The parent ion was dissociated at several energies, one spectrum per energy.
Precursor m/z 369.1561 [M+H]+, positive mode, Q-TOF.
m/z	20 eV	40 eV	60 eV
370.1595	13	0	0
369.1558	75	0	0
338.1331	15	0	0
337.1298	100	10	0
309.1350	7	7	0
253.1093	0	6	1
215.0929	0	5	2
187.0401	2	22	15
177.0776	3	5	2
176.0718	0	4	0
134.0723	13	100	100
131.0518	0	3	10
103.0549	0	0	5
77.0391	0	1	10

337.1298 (C18H17N4O3+) rules the low-energy spectrum, and 134.0723 (C7H8N3+) rules the high-energy one.
1. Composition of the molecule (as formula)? C19H20N4O4
2. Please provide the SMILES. COCc1nc2n(n1)CC(NC(=O)c1ccc(Oc3ccccc3)o1)CC2
